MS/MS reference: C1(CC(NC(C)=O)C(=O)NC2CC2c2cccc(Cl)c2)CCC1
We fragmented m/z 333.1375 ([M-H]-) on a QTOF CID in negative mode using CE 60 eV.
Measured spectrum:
**s [over 30%]** 128.0515	130.0662	166.0427	221.0499	246.0689
**m [5 to 30%]** 66.0355	94.0652	110.0620	124.0766	125.0168	138.0578	149.0125	149.0176	151.0856	166.0864	192.0244
